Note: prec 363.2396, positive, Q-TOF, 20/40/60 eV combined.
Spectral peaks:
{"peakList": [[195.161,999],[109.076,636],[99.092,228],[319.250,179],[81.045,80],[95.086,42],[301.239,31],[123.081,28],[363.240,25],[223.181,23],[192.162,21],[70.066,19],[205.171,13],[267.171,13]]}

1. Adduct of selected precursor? [M+H]+
2. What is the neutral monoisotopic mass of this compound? 362.2318
3. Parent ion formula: C19H31N4O3+
4. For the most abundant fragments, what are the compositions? 319.250 C18H31N4O+, 195.161 C10H19N4+, 109.076 C6H9N2+, 99.092 C5H11N2+, 81.045 C4H5N2+
5. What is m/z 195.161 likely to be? C10H19N4+
6. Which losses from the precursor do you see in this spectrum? CO2 (carbon dioxide) to 319.250
7. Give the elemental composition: C19H30N4O3
8. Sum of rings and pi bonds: 7
9. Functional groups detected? carboxylic acid; amide; tertiary amine; piperazine; imidazole
10. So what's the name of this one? 1-{4-[(1-ethyl-1H-imidazol-2-yl)methyl]piperazine-1-carbonyl}cycloheptane-1-carboxylic acid
11. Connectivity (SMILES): CCn1ccnc1CN1CCN(C(=O)C2(C(=O)O)CCCCCC2)CC1
